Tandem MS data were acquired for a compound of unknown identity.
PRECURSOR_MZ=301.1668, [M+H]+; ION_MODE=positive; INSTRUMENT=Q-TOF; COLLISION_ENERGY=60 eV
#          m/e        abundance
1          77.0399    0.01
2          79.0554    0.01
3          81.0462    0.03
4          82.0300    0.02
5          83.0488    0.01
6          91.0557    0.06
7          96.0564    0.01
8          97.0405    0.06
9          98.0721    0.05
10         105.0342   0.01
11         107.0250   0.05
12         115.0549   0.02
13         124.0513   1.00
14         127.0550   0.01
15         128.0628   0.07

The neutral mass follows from [M+H]+ as 301.1668 - 1.0073 = 300.1595 Da.
Searched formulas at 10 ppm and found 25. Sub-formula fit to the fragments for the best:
C13H21FN4O3 -0.8 ppm, 100%
C14H25N2O3P -2.5 ppm, 98%
C16H20N4O2 +3.0 ppm, 100%
C10H22F2N4O4 -4.6 ppm, 94%
C9H17FN10O +8.1 ppm, 100%
Coverage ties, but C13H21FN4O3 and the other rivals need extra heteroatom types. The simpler C16H20N4O2 is right (+3.0 ppm; RDBE 9).
Candidate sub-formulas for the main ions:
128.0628 C10H8+, loss of C6H13N4O2
124.0513 C5H6N3O+, loss of C11H15NO
107.0250 C5H3N2O+, loss of C11H18N2O
98.0721 C4H8N3+, loss of C12H13NO2
91.0557 C7H7+, loss of C9H14N4O2; benzyl/tropylium
For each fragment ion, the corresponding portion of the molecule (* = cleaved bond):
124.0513 *C(=O)c1cnn(C)c1N
107.0250 *C(=O)c1cnn(C)c1*
98.0721 *c1cnn(C)c1N
91.0557 *C(*)c1ccccc1
The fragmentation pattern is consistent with O1CCC(CNC(=O)c2cnn(C)c2N)C1c1ccccc1, formula C16H20N4O2.
